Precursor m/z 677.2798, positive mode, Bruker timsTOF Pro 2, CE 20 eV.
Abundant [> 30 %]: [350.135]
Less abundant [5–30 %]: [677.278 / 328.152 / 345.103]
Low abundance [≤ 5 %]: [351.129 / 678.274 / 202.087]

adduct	[2M+Na]+
formula	C15H17N7O2
precursor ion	C30H34N14NaO4+
smiles	Cc1nc(C(=O)NC(CO)Cc2ccccc2)nn1-c1nnc[nH]1
name	N-(1-hydroxy-3-phenylpropan-2-yl)-5-methyl-1-(4H-1,2,4-triazol-3-yl)-1H-1,2,4-triazole-3-carboxamide
